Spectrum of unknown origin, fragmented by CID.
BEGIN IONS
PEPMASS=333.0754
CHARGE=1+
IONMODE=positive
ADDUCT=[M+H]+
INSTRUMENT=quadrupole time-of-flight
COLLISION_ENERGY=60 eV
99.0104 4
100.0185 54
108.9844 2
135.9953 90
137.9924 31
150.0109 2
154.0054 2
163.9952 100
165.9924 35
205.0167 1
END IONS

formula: C15H13ClN4O3
smiles: Cc1nc(C2CN(C(=O)c3cc(C#N)ccc3Cl)CCO2)no1
name: 4-chloro-3-[2-(5-methyl-1,2,4-oxadiazol-3-yl)morpholine-4-carbonyl]benzonitrile
